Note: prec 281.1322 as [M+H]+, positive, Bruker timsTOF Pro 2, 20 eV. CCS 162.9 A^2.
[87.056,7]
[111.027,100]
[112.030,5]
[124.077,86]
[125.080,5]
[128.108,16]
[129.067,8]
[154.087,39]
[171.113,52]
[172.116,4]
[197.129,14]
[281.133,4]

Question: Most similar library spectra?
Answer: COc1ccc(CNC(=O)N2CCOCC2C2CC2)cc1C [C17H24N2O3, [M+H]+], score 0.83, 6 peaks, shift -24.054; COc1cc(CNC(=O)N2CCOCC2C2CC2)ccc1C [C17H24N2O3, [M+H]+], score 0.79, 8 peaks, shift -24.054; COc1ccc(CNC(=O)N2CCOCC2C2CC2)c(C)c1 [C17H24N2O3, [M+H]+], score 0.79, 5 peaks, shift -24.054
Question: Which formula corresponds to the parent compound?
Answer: C14H20N2O2S
Question: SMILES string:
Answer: CC(NC(=O)N1CCOCC1C1CC1)c1cccs1
